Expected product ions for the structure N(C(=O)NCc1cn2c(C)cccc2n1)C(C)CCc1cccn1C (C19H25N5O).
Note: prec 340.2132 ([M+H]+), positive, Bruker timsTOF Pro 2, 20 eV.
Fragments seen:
│ peak_mz │ norm. int. │
│ 145.077 │ 29 │
│ 162.103 │ 100 │
│ 188.082 │ 44 │
│ 340.214 │ 17 │
Ion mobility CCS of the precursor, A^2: 184.2
